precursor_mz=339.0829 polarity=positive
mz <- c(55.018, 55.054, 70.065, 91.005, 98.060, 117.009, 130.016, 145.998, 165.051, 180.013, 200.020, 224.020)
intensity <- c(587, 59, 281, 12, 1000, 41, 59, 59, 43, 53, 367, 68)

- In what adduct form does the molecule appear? [M+H]+
- What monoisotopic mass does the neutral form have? 338.0757
- Composition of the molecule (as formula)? C12H14ClF3N4O2
- Major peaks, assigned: 224.020 C7H6ClF3N3+, 200.020 C5H6ClF3N3+, 98.060 C5H8NO+, 70.065 C4H8N+, 55.018 C3H3O+
- Equivalents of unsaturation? 6
- Which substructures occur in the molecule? amide, lactam, pyrazole, trifluoromethyl, aryl chloride
- SMILES: O=C(CC1CCCC(=O)N1)Nc1nn(CC(F)(F)F)cc1Cl
- MS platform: Orbitrap ID-X
- Energy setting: NCE 60%
